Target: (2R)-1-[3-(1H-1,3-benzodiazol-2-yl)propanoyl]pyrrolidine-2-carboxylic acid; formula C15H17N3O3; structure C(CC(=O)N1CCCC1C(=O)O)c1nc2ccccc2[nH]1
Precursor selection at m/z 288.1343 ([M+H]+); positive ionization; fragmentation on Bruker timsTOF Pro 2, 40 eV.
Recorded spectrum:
HIGH, above 30% of base peak: [131.061 [C8H7N2+] 145.077 [C9H9N2+] 173.072 [C10H9N2O+]]
LOW, below 5%: [70.065 [C4H8N+] 191.083]
